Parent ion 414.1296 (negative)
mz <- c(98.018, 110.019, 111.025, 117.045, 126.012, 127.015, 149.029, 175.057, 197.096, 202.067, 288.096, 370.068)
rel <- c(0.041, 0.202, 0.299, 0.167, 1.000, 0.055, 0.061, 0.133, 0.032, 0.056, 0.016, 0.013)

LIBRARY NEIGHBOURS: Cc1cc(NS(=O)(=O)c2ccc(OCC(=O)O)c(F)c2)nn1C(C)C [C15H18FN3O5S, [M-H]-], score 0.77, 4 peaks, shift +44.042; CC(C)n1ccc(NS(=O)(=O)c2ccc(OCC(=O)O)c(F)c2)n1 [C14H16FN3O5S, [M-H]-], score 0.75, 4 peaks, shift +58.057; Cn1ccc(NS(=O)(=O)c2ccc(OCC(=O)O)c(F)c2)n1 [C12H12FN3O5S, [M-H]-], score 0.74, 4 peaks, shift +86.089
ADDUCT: [M-H]-
NEUTRAL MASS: 415.1366
FORMULA: C21H22FN3O3S
PRECURSOR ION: C21H21FN3O3S-
FRAGMENTS: 111.025 C6H4FO-
SMILES: CC(C)Oc1ccc(F)cc1S(=O)(=O)Nc1cc(C2CC2)nn1-c1ccccc1
INSTRUMENT: Bruker timsTOF Pro 2
COLLISION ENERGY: 60 eV
CCS: 194.0
